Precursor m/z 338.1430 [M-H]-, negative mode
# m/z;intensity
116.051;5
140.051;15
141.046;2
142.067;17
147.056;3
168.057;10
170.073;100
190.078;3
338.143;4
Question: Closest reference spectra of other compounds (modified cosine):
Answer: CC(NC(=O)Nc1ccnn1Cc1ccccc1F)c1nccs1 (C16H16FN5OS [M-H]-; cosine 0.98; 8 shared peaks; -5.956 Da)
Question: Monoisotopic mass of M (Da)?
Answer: 339.1495
Question: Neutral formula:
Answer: C18H18FN5O
Question: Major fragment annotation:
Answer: 170.073 C10H8N3-, 168.057 C10H6N3-, 142.067 C10H8N-, 140.051 C10H6N-
Question: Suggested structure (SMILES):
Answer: CC(NC(=O)Nc1ccnn1Cc1ccccc1F)c1ccncc1
Question: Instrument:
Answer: Bruker timsTOF Pro 2
Question: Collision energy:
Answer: stepped 20/40/60 eV
Question: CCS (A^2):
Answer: 181.4
